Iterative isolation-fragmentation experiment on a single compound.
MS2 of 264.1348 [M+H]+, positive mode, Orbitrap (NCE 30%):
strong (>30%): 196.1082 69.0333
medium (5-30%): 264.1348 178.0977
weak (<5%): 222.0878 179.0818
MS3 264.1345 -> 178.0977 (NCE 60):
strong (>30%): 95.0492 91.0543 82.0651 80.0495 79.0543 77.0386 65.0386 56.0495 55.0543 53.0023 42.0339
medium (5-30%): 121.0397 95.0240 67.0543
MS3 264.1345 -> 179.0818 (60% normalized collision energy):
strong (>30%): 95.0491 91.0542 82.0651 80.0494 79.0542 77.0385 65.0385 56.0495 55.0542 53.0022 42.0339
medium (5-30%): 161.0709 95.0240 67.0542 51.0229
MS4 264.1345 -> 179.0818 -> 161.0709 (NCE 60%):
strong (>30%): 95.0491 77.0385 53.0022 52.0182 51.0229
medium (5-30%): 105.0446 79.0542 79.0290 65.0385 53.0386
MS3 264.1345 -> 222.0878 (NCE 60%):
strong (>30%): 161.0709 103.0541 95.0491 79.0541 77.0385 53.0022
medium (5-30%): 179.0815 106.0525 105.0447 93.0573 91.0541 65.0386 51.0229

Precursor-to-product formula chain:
C13H18N3O3+ -(C4H6O2)-> C9H12N3O+
C13H18N3O3+ -(C4H7NO)-> C9H11N2O2+ -(H2O)-> C9H9N2O+
C13H18N3O3+ -(C3H6)-> C10H12N3O3+
Question: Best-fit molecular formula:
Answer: C13H17N3O3
Question: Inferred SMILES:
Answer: O=C(O)c1cc(C2CCN(C(=O)C3CC3)CC2)[nH]n1
